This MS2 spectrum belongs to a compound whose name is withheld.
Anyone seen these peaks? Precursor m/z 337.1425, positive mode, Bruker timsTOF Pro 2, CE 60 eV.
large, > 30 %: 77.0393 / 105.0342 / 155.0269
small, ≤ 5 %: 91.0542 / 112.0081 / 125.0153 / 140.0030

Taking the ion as [M+H]+, the neutral mass is 337.1425 - 1.0073 = 336.1352 Da.
formula_candidates=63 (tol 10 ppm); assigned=C16H21ClN4O2; error=-0.2 ppm; rdbe=8
Interpreting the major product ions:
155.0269 C8H8ClO+, loss of C8H14N4O
112.0081 C6H5Cl+, loss of C10H17N4O2
105.0342 C7H5O+, loss of C9H17ClN4O
77.0393 C6H5+, loss of C10H17ClN4O2; phenyl
Structural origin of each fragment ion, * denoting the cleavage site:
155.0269 *Cc1ccc(OC)c(Cl)c1
112.0081 *c1ccc(*)c(Cl)c1
105.0342 *c1ccc(OC)c(*)c1
These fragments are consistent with 4-[(3-chloro-4-methoxyphenyl)methyl]-1-methyl-2-(3-methyl-1,2,4-oxadiazol-5-yl)piperazine, C16H21ClN4O2 (COc1ccc(CN2CCN(C)C(c3nc(C)no3)C2)cc1Cl).
